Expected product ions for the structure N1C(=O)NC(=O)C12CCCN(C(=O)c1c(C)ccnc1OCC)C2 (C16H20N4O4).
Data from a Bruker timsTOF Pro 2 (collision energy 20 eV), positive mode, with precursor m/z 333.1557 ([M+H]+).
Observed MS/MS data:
136.040, 100
164.072, 85
333.157, 37
305.125, 34
170.093, 10
198.125, 3
Collision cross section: 175.8
